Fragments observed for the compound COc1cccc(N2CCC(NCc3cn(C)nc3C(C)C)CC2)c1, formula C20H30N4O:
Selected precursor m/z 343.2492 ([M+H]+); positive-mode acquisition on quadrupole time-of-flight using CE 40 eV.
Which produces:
strong (>30%): 137.1080 [C8H13N2+]
medium (5-30%): 97.0763 [C5H9N2+] 109.0763 [C6H9N2+]
weak (<5%): 95.0601 [C5H7N2+] 176.1077 [C11H14NO+]
Ion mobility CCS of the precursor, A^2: 186.0
